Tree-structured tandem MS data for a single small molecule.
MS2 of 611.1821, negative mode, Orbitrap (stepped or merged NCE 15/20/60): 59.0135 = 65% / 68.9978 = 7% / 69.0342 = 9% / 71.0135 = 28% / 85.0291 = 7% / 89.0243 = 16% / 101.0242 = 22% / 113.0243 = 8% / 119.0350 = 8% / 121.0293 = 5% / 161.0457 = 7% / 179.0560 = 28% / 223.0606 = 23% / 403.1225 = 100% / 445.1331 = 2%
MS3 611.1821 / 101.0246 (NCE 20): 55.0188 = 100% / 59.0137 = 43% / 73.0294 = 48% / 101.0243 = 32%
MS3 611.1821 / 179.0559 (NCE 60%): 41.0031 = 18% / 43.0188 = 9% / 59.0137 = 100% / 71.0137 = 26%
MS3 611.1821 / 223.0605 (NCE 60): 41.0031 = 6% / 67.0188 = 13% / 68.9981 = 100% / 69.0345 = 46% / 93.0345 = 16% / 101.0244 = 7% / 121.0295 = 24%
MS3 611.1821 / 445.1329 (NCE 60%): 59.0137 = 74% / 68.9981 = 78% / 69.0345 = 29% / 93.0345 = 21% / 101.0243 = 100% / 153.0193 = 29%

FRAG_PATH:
C24H35O18-, minus C20H30O15 gives C4H5O3-
C24H35O18-, minus C18H24O12 gives C6H11O6-
C24H35O18-, minus C13H24O13 gives C11H11O5-
C24H35O18-, minus C5H10O6 gives C19H25O12-
Which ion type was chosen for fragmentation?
[M+HCOO]-
State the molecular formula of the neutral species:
C23H34O16
Q: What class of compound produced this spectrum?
Lipids and lipid-like molecules > Prenol lipids > Terpene glycosides
Biosynthetic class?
Terpenoids / Monoterpenoids
Give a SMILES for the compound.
CC=C1C(OC2OC(CO)C(O)C(O)C2O)OC=C(C(=O)OC)C1CC(=O)OC1OC(CO)C(O)C(O)C1O
Structure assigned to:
Methyl glucooleoside
Most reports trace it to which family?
Oleaceae
